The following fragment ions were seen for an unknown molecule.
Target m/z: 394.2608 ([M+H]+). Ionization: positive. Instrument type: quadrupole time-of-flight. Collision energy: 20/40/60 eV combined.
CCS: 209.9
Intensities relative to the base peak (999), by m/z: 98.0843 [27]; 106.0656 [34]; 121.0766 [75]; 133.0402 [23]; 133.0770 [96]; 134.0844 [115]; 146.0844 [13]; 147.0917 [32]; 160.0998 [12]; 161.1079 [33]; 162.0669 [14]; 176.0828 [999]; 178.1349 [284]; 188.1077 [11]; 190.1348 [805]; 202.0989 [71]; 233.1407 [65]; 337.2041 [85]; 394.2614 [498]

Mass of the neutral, [M+H]+ basis: 394.2608 - 1.0073 = 393.2535 Da
Formula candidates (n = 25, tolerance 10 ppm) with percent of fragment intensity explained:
C20H32FN5O2 -1.2 ppm, 97%
C23H31N5O +1.7 ppm, 99%
C21H36N3O2P -2.5 ppm, 94%
C20H35N5OS -6.9 ppm, 96%
Given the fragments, C23H31N5O is the most plausible formula (+1.7 ppm; RDBE 11).
Consistent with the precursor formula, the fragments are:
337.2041 C20H25N4O+, loss of C3H7N
233.1407 C12H17N4O+, loss of C11H15N
202.0989 C11H12N3O+, loss of C12H20N2
190.1348 C11H16N3+, loss of C12H16N2O
178.1349 C10H16N3+, loss of C13H16N2O
176.0828 C9H10N3O+, loss of C14H22N2
134.0844 C8H10N2+, loss of C15H22N3O
133.0770 C8H9N2+, loss of C15H23N3O
121.0766 C7H9N2+, loss of C16H23N3O
Annotation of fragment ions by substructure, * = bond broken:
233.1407 *C(=O)NCc1ccc(N2CCN(C)CC2)nc1
202.0989 *c1ccc(CNC(=O)N2CCC(*)C2)cn1
190.1348 *Cc1ccc(N2CCN(C)CC2)nc1
178.1349 *c1ccc(N2CCN(C)CC2)nc1
In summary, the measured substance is CN1CCN(c2ccc(CNC(=O)N3CCC(Cc4ccccc4)C3)cn2)CC1, of composition C23H31N5O.
